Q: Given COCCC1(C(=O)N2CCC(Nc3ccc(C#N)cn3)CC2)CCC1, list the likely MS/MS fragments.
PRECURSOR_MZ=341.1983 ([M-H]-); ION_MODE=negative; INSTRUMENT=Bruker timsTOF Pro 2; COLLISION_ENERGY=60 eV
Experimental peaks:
strong (>30%): 117.0463 118.0417 144.0572
medium (5-30%): 91.0305 172.0881 281.1411
weak (<5%): 131.0626
CCS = 192.8
